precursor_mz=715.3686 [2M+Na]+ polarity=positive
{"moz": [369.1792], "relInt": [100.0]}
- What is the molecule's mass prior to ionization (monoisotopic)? 346.1893
- What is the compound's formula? C19H26N2O4
- Degree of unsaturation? 8
- Instrument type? Bruker timsTOF Pro 2
- Which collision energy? 20/40/60 eV combined
- Collision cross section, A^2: 268.5
